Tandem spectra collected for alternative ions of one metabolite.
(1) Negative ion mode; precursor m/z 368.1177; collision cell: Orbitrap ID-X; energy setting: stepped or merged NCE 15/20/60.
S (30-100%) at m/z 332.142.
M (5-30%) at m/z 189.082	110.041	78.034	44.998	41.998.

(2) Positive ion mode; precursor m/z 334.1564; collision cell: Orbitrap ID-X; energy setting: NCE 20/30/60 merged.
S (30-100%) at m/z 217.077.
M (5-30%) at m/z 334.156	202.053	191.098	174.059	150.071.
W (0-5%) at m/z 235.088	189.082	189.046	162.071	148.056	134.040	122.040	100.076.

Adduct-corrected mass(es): 333.1483 from 368.1177 as [M+Cl]-; 333.1491 from 334.1564 as [M+H]+.
FORMULA: C17H20FN3O3
FRAGMENTS: from the [M+H]+ precursor, 217.077 C12H10FN2O+; 202.053 C11H7FN2O+; 191.098 C11H12FN2+; 174.059 C10H7FN2+; 100.076 C5H10NO+
SMILES: CCc1c(C(=O)NCC(C)CC(=O)O)cnn1-c1ccc(F)cc1
